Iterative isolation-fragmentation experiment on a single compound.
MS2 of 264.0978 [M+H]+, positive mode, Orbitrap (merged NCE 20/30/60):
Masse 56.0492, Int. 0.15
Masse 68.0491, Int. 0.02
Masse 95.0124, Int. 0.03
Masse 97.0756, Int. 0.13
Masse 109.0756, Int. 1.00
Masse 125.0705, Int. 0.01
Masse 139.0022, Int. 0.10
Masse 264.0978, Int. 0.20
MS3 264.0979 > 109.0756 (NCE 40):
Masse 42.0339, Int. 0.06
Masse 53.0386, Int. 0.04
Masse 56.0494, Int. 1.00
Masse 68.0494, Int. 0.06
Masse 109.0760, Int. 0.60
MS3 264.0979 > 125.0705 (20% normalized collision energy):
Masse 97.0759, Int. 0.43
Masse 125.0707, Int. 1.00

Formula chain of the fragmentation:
C12H14N3O4+ -(C6H5NO4)-> C6H9N2+
Q: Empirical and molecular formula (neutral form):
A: C12H13N3O4
Q: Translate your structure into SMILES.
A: Cc1c(CNC(=O)c2ccc(C(=O)O)o2)cnn1C
